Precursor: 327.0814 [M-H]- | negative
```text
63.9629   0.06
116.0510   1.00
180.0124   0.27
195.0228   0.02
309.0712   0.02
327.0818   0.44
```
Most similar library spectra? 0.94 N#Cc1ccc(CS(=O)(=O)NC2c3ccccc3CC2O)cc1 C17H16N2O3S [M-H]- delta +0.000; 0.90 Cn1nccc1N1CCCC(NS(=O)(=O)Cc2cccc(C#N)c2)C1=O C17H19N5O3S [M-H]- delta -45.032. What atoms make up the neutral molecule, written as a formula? C17H16N2O3S. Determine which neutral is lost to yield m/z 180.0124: C9H9NO. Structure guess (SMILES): N#Cc1cccc(CS(=O)(=O)NC2c3ccccc3CC2O)c1. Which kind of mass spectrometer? Bruker timsTOF Pro 2. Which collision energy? stepped 20/40/60 eV. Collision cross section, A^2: 173.7.
